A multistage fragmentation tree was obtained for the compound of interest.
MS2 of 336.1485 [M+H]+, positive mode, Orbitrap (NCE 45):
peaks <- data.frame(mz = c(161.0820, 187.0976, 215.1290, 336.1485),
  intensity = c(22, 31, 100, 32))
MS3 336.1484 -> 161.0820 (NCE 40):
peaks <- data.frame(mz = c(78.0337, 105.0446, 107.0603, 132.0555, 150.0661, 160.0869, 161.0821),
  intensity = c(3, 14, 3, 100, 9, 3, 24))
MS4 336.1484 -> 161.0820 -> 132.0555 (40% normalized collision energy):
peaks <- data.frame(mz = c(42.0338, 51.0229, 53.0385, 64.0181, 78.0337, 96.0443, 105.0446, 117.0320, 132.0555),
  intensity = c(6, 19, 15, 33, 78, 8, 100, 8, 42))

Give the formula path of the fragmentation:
C15H22N5O2S+ -(C7H13NO2S)-> C8H9N4+ -(CH3N)-> C7H6N3+
Formula: C15H21N5O2S
Smiles: Cn1ccc2c(N3CCCC(NS(=O)(=O)C4CC4)C3)ncnc21
Name: N-(1-{7-methyl-7H-pyrrolo[2,3-d]pyrimidin-4-yl}piperidin-3-yl)cyclopropanesulfonamide
